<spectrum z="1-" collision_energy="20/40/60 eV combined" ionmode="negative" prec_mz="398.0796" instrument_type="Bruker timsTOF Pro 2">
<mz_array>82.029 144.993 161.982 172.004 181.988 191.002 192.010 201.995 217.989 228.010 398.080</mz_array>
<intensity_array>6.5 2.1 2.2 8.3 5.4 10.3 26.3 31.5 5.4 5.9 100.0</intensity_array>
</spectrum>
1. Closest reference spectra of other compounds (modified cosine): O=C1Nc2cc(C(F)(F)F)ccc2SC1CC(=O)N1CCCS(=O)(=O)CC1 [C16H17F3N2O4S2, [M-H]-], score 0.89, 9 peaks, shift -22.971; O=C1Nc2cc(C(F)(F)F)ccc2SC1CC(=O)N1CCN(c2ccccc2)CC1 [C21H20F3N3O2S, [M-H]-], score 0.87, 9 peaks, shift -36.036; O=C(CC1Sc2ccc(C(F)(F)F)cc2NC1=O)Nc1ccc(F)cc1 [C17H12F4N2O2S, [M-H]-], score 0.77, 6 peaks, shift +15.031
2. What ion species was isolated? [M-H]-
3. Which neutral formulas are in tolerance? C17H16F3N3O3S (+1.1 ppm), C11H24ClFNO9P (+1.9 ppm), C11H15F2N5O9 (+7.8 ppm); 192 CHNOPSFCl formulas within 10 ppm
4. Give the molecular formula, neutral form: C17H16F3N3O3S
5. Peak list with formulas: 228.010 C10H5F3NS-, 191.002 C7H4F3NS-, 181.988 C8H2F2NS-, 172.004 C7H4F2NS-, 82.029 C4H4NO-
6. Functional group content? amide, lactam, thioether, benzene ring, trifluoromethyl
7. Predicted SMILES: Cc1cc(CN(C)C(=O)CC2Sc3ccc(C(F)(F)F)cc3NC2=O)no1
